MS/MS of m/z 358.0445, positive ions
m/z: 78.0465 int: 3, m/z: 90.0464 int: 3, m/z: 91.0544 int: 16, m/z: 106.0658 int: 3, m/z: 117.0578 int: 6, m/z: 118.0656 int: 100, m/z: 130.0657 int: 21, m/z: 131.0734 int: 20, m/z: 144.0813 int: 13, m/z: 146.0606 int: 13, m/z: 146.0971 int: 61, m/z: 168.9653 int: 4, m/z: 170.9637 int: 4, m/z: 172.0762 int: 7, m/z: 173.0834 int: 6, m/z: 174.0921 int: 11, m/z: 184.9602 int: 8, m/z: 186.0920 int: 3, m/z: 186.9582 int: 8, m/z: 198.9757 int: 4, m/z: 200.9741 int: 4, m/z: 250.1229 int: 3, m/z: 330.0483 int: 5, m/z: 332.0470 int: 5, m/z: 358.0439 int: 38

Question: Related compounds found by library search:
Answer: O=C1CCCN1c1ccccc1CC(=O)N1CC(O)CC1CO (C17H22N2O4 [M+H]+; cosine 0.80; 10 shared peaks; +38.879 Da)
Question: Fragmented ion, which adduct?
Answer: [M+H-H2O]+
Question: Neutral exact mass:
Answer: 375.0470
Question: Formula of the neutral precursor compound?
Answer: C18H18BrNO3
Question: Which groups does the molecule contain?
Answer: amide, alcohol, benzene ring, aryl bromide
Question: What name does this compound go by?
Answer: 2-[4-bromo-2-(hydroxymethyl)phenoxy]-1-(1,2,3,4-tetrahydroquinolin-1-yl)ethan-1-one
Question: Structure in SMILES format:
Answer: c1c(Br)ccc(OCC(=O)N2CCCc3ccccc32)c1CO
Question: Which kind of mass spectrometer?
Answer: Bruker timsTOF Pro 2
Question: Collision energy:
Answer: 20/40/60 eV combined
Question: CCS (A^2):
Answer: 174.5
